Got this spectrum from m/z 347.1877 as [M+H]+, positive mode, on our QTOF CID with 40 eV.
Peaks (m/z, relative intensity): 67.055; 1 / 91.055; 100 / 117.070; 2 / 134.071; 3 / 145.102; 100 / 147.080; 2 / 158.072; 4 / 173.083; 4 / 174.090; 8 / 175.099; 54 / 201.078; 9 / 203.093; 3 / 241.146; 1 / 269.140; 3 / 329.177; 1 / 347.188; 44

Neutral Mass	346.1794
Candidate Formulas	C14H28F2O7 (+0.3 ppm), C18H31FOS2 (+1.1 ppm), C21H22N4O (+3.1 ppm), C18H32ClO2P (-7.0 ppm), C14H27N4O4P (+9.9 ppm); 43 CHNOPSFCl formulas within 10 ppm
Formula	C21H22N4O
Smiles	Cc1nc(-c2cccc(NC(=O)C3(c4ccccc4)CCCC3)c2)n[nH]1
